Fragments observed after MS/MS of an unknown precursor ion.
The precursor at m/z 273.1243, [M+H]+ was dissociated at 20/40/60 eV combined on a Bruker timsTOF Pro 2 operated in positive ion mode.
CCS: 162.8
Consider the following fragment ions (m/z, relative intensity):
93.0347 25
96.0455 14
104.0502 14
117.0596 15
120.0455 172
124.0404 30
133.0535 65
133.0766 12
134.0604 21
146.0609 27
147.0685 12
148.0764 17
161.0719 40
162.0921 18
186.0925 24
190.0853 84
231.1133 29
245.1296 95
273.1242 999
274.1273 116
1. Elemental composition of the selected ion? C15H17N2O3+
2. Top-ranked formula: C15H16N2O3
3. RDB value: 9
4. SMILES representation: c1(C)nc(C)oc1C(=O)N1c2ccccc2OCC1C
5. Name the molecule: 4-(2,4-dimethyl-1,3-oxazole-5-carbonyl)-3-methyl-3,4-dihydro-2H-1,4-benzoxazine
